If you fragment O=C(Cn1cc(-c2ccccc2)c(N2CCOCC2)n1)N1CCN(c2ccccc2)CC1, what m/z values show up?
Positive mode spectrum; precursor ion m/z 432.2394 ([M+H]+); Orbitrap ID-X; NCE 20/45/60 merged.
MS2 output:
130.0650 [3%]
157.0760 [3%]
163.1228 [2%]
171.0918 [6%]
197.0948 [2%]
198.1026 [11%]
229.1212 [2%]
242.1289 [91%]
270.1239 [4%]
432.2394 [100%]
